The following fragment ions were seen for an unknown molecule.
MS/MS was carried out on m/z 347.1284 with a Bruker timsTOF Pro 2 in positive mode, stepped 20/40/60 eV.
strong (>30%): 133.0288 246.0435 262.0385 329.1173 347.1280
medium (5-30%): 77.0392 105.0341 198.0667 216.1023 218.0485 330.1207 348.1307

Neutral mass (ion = [M+H]+): 347.1284 - 1.0073 = 346.1211 Da.
The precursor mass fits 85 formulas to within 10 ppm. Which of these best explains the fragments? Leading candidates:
C15H18N6O2S -0.2 ppm, 92%
C17H19ClN4O2 +4.2 ppm, 95%
C16H19N4O3P +4.8 ppm, 95%
Candidates C17H19ClN4O2 and C16H19N4O3P explain the spectrum equally; C17H19ClN4O2 is correct (+4.2 ppm, RDBE 10).
Proposed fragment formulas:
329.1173 C17H18ClN4O+, loss of water (H2O)
262.0385 C12H9ClN3O2+, loss of piperidine (C5H11N)
246.0435 C12H9ClN3O+, loss of C5H11NO
218.0485 C11H9ClN3+, loss of C6H11NO2
216.1023 C13H14NO2+, loss of C4H6ClN3
133.0288 C8H5O2+, loss of C9H15ClN4
105.0341 C7H5O+, loss of C10H15ClN4O; benzoyl
Hit: N-(4-chloro-1-methyl-1H-pyrazol-3-yl)-3-(piperidine-1-carbonyl)benzamide, C17H19ClN4O2, Cn1cc(Cl)c(NC(=O)c2cccc(C(=O)N3CCCCC3)c2)n1
